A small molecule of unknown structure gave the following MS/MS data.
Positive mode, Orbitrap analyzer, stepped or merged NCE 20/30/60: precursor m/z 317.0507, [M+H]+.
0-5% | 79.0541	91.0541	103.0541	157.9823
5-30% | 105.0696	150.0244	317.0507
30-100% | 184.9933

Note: [M+H]+ assumed; M = 317.0507 - 1.0073 = 316.0434 Da.
Accurate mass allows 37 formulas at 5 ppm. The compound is C16H13ClN2OS (-0.9 ppm, 11 rings plus double bonds).
Product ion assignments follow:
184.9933 C7H6ClN2S+, loss of C9H8O
150.0244 C7H6N2S+, loss of C9H8ClO
105.0696 C8H9+, loss of C8H5ClN2OS
91.0541 C7H7+, loss of C9H7ClN2OS; benzyl/tropylium
Fragment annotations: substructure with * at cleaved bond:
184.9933 *Nc1nc2ccc(Cl)cc2s1
150.0244 *Nc1nc2ccc(*)cc2s1
105.0696 *CCc1ccccc1
91.0541 *Cc1ccccc1
Record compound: N-(6-chloro-1,3-benzothiazol-2-yl)-3-phenylpropanamide [C16H13ClN2OS] O=C(CCc1ccccc1)Nc1nc2ccc(Cl)cc2s1
